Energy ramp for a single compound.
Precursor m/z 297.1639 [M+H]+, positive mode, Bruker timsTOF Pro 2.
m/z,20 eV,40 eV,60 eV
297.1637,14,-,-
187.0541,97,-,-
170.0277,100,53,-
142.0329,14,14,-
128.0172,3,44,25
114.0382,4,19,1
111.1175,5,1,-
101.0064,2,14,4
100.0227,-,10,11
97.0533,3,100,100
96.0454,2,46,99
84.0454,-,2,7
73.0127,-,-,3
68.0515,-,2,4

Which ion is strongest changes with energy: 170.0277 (C7H8NO2S+) at the low end, 97.0533 (C5H7NO+) at the high end.
1. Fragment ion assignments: 170.0277 C7H8NO2S+; 142.0329 C6H8NOS+; 128.0172 C5H6NOS+; 114.0382 C5H8NS+; 101.0064 C4H5OS+; 100.0227 C4H6NS+; 97.0533 C5H7NO+; 96.0454 C5H6NO+
2. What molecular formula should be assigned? C15H24N2O2S
3. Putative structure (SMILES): Cc1cc(CSCC(=O)NC2CCCCCCC2)on1
